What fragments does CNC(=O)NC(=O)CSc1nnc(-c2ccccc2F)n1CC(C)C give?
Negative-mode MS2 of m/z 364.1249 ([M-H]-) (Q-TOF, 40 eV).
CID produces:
<peaks>
165.0058: 0.07
177.0578: 0.10
193.0105: 0.16
194.0194: 0.35 <C8H5FN3S->
218.1101: 0.50 <C12H13FN3->
250.0820: 1.00 <C12H13FN3S->
</peaks>
CCS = 181.2
